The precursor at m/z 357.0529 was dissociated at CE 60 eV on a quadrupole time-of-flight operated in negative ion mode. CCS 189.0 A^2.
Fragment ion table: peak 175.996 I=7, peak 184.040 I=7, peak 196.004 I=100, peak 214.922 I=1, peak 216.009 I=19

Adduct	[M-H]-
Neutral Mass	358.0599
Precursor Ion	C15H12F3N2O3S-
Fragments	196.004 C9H4F2NS-
Formula	C15H13F3N2O3S
Rdbe	9
Groups	carboxylic acid, amide, pyridine, pyrrolidine, thiophene, trifluoromethyl
Smiles	Cc1c(C(=O)N2CCC(C(=O)O)C2)sc2nc(C(F)(F)F)ccc12
Name	1-[3-methyl-6-(trifluoromethyl)thieno[2,3-b]pyridine-2-carbonyl]pyrrolidine-3-carboxylic acid
